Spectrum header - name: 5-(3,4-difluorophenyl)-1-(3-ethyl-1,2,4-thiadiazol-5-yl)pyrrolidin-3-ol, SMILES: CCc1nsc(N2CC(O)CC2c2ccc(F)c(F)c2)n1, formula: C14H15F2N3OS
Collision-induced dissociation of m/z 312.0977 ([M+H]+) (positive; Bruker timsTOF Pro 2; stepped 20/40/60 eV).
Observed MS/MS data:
* 88.0224 / 9
* 90.0016 / 3
* 117.0124 / 4
* 127.0362 / 5
* 130.0464 / 3
* 133.0458 / 7
* 145.0457 / 3
* 151.0361 / 3
* 153.0515 / 5
* 164.0441 / 8
* 165.0515 / 7
* 172.0547 / 28
* 179.0551 / 4
* 180.0625 / 9
* 205.0582 / 6
* 294.0878 / 19
* 312.0984 / 100
